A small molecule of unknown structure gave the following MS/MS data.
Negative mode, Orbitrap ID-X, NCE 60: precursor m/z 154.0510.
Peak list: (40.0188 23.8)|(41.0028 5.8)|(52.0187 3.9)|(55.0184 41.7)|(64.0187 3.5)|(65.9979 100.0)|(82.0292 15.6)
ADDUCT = [M-H]-
NEUTRAL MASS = 155.0582
FORMULA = C7H9NO3
GROUPS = carboxylic acid
SMILES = CCc1noc(C)c1C(=O)O
